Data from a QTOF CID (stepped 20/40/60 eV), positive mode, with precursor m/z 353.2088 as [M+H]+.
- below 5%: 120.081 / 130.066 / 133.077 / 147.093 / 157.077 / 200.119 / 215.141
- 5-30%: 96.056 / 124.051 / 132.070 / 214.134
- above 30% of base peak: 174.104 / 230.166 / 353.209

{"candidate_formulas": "C21H27F3O (+0.4 ppm), C19H24N6O (+1.0 ppm), C17H29N4O2P (-3.7 ppm), C16H34ClN2O2P (-8.9 ppm); 38 CHNOPSFCl formulas within 10 ppm", "formula": "C19H24N6O", "precursor_ion": "C19H25N6O+", "fragments": "230.166 C14H20N3+, 214.134 C13H16N3+, 174.104 C10H12N3+, 124.051 C5H6N3O+, 96.056 C4H6N3+", "smiles": "Cc1cccc(-n2nc(C(C)(C)C)cc2NC(=O)CCc2nnc[nH]2)c1"}
